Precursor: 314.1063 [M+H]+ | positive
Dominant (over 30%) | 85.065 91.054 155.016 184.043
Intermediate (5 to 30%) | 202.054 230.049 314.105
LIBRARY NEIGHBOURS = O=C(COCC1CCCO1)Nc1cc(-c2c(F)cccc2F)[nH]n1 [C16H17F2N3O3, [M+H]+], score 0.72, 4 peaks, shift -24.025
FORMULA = C14H19NO5S
FRAGMENTS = 184.043 C8H10NO2S+; 91.054 C7H7+; 85.065 C5H9O+
RDBE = 6
SMILES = Cc1ccc(S(=O)(=O)NCC(=O)OCC2CCOC2)cc1
NAME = (oxolan-3-yl)methyl 2-(4-methylbenzenesulfonamido)acetate
INSTRUMENT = Bruker timsTOF Pro 2
COLLISION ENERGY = stepped 20/40/60 eV
CCS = 175.6
